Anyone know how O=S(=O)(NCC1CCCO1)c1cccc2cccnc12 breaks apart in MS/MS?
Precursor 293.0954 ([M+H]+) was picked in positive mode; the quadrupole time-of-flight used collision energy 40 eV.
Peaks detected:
strong (>30%): 128.0500 [C9H6N+]
medium (5-30%): 192.0121 [C9H6NO2S+]
weak (<5%): 85.0648 [C5H9O+] 101.0389 160.0219 176.0166 [C9H6NOS+] 209.0382 [C9H9N2O2S+]
